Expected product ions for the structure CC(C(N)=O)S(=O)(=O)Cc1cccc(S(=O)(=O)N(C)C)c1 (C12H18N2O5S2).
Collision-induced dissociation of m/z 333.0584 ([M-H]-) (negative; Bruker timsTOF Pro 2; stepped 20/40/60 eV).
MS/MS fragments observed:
High, above 30% of base peak	116.9894 135.0001 182.0404 226.0543 226.0905 269.0968 333.0587
Mid, 5-30%	63.9640 118.0790 181.0309 290.0526
Low, below 5%	108.0119 133.0673 162.0938 181.0347
